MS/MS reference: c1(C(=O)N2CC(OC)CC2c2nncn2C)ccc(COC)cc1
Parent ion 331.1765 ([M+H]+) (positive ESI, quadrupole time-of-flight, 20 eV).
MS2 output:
149.0607:100[C9H9O2+] 232.1088:11 248.1288:16[C14H18NO3+] 299.1507:12[C16H19N4O2+] 331.1769:56[C17H23N4O3+]
